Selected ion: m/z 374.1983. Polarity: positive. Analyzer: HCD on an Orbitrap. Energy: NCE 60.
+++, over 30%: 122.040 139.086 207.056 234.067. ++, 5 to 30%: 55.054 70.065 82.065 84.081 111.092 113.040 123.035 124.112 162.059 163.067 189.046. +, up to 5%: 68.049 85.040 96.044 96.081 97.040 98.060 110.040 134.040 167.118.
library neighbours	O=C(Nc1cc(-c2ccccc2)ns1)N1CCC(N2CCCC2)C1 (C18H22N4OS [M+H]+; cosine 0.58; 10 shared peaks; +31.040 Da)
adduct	[M+H]+
neutral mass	373.1914
candidate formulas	C19H24FN5O2 (-1.0 ppm), C13H32ClN5O3S (-1.1 ppm), C14H33ClN3O4P (+3.5 ppm), C16H25F2N5O3 (-4.1 ppm); 27 CHNOPSFCl formulas within 5 ppm
formula	C19H24FN5O2
precursor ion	C19H25FN5O2+
fragments	234.067 C11H9FN3O2+, 162.059 C9H7FN2+, 139.086 C7H11N2O+, 124.112 C8H14N+, 122.040 C7H5FN+
smiles	NC(=O)C1CC(C(=O)N2CCC(N3CCCC3)C2)=NN1c1ccc(F)cc1
